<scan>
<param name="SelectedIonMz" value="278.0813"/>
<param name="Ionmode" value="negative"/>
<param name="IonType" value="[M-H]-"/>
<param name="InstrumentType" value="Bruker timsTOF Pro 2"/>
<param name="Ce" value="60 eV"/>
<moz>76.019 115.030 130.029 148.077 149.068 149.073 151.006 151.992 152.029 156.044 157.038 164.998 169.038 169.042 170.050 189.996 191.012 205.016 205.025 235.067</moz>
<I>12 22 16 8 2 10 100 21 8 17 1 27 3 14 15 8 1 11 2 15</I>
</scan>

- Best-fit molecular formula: C12H14ClN5O
- Structural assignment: CCC(C)C(=O)Nc1cc(Cl)ccc1-c1nnn[nH]1
